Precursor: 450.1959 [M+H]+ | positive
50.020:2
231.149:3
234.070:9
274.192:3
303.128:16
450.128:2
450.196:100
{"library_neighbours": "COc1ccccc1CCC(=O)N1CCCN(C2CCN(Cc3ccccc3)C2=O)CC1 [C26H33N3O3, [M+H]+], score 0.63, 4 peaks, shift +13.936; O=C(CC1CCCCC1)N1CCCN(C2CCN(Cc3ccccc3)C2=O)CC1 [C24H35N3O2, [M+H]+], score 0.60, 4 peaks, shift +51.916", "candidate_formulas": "C24H27N5O2S (+0.2 ppm), C14H31ClF2N7O3P (+0.8 ppm), C18H33Cl2N7S (-2.0 ppm); 84 CHNOPSFCl formulas within 5 ppm", "formula": "C24H27N5O2S", "precursor_ion": "C24H28N5O2S+", "fragments": "303.128 C15H19N4OS+, 274.192 C16H24N3O+, 234.070 C11H12N3OS+, 231.149 C14H19N2O+", "smiles": "O=C(c1cc(-c2cccs2)[nH]n1)N1CCCN(C2CCN(Cc3ccccc3)C2=O)CC1", "name": "1-BENZYL-3-{4-[3-(THIOPHEN-2-YL)-1H-PYRAZOLE-5-CARBONYL]-1,4-DIAZEPAN-1-YL}PYRROLIDIN-2-ONE", "instrument": "Orbitrap ID-X", "collision_energy": "20% (normalized)"}
